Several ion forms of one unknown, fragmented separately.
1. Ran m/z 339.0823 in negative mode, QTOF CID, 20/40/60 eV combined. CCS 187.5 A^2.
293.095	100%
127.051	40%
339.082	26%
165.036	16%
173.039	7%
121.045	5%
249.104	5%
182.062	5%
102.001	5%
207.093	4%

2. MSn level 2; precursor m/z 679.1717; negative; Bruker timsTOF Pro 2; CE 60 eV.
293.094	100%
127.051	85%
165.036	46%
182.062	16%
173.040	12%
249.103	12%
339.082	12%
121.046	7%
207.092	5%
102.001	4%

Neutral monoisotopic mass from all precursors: 340.0896 from 339.0823 as [M-H]-, 340.0895 from 679.1717 as [2M-H]-.
1. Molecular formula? C15H17FN2O4S
2. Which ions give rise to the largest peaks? from the [M-H]- precursor, 293.095 C14H14FN2O4-; 173.039 C6H9N2O2S-; 165.036 C9H6FO2-; 127.051 C5H7N2O2-; 121.045 C8H6F-
3. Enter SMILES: CC(=O)N1CSCC1C(=O)NC(CC(=O)O)c1ccc(F)cc1
